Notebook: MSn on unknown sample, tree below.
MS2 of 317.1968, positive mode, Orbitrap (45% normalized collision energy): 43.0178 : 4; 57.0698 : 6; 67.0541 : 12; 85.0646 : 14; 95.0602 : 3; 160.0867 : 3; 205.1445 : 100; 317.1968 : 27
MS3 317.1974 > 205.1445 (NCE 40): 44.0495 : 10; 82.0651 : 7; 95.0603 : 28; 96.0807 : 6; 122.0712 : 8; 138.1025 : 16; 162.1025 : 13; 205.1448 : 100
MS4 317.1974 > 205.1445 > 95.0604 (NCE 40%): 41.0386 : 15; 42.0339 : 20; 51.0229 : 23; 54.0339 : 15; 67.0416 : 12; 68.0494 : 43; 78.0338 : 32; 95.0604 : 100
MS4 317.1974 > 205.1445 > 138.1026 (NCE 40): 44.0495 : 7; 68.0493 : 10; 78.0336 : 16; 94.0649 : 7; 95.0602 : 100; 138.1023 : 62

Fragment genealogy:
C17H25N4O2+ -(C6H8O2)-> C11H17N4+ -(C6H10N2)-> C5H7N2+
C17H25N4O2+ -(C6H8O2)-> C11H17N4+ -(C4H5N)-> C7H12N3+
The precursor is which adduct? [M+H]+. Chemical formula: C17H24N4O2. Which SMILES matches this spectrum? Cc1ccc(N2CC3CN(C(=O)C4CCOCC4)CC3C2)nn1.
